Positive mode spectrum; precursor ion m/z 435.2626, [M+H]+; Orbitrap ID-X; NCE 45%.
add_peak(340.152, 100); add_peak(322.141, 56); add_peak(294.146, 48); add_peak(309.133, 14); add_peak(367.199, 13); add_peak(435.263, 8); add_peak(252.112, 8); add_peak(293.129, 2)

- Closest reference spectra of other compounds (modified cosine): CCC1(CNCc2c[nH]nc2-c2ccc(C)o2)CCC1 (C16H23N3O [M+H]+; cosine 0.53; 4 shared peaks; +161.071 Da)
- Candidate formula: C23H30N8O
- Which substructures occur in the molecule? amide, secondary amine, pyridine, piperazine, pyrimidine
- Molecular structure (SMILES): CN(C)C(=O)c1cc2cnc(Nc3ccc(N4CCNCC4)cn3)nc2n1C1CCCC1
- Exam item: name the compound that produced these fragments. Ribociclib
